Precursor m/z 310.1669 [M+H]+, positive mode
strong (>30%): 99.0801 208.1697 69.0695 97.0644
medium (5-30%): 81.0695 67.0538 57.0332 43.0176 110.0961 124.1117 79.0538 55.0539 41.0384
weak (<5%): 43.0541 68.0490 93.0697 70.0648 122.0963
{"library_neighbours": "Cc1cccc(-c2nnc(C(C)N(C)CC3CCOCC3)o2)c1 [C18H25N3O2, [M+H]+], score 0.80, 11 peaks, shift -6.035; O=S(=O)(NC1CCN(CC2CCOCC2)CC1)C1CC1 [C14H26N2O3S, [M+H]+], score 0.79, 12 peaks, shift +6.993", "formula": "C16H24ClN3O", "fragments": "208.1697 C13H22NO+, 99.0801 C6H11O+, 97.0644 C6H9O+, 81.0695 C6H9+, 69.0695 C5H9+", "groups": "tertiary amine, piperidine, pyrrolidine, pyrazole, aryl chloride", "smiles": "Clc1cnn(C2CC3CCC(C2)N3CC2CCOCC2)c1", "instrument": "Orbitrap ID-X", "collision_energy": "NCE 60%"}
